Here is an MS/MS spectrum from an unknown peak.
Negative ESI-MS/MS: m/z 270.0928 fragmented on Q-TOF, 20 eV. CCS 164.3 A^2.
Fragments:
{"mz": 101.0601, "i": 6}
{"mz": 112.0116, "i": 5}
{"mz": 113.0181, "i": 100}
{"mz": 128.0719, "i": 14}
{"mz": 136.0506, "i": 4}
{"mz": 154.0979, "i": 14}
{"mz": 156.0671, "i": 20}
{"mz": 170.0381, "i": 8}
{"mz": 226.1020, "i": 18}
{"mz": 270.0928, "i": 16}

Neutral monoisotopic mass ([M-H]-): 270.0928 + 1.0073 = 271.1001 Da
26 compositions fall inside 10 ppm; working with C11H17N3O3S (+3.7 ppm; RDBE 5).
Peak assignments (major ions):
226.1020 C10H16N3OS-, loss of carbon dioxide (CO2)
170.0381 C6H8N3OS-, loss of C5H8O2
156.0671 C7H10NO3-, loss of C4H6N2S
128.0719 C6H10NO2-, loss of C5H6N2OS
113.0181 C4H5N2S-, loss of C7H11NO3
112.0116 C4H4N2S-, loss of C7H12NO3
101.0601 C5H9O2-, loss of C6H7N3OS
Structure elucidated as CCCC(NCC(=O)Nc1nc(C)cs1)C(=O)O; its formula is C11H17N3O3S.
